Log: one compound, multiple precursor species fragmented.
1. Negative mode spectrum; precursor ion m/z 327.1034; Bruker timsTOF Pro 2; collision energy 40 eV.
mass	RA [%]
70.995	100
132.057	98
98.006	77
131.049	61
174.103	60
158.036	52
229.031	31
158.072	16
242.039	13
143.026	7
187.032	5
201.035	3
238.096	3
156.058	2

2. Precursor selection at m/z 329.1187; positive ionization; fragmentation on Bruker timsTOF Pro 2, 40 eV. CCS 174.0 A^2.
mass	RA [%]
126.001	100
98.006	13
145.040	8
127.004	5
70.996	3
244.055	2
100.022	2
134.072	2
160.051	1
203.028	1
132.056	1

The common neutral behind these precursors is 328.1107 from 327.1034 as [M-H]-, 328.1114 from 329.1187 as [M+H]+.
1. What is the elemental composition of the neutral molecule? C15H16N6OS
2. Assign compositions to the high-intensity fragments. from the [M+H]+ precursor, 126.001 C5H4NOS+, 98.006 C4H4NS+
3. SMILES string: Cc1ncsc1C(=O)Nc1ccccc1-c1nnnn1C(C)C
